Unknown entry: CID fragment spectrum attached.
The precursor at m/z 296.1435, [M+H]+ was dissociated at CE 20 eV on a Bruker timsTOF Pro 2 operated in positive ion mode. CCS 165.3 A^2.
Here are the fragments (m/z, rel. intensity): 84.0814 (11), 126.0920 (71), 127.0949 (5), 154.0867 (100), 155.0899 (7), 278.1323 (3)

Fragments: 154.0867 C8H12NO2+, 126.0920 C7H12NO+, 84.0814 C5H10N+
Formula: C14H21N3O2S
Rdbe: 6
Groups: amide; piperidine; thiazole
Smiles: CCc1cnc(CNC(=O)C2CCCCN2C(C)=O)s1
